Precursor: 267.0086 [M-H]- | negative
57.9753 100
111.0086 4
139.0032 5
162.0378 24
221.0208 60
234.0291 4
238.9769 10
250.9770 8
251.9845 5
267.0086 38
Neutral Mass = 268.0163
Formula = C11H12N2S3
Fragments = 250.9770 C10H7N2S3-, 238.9769 C9H7N2S3-, 221.0208 C10H9N2S2-
Groups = thioether, thiophene, pyrimidine
Smiles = CSc1nc2sc3c(c2c(=S)[nH]1)CCCC3
Instrument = Orbitrap ID-X
Collision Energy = 45% (normalized)
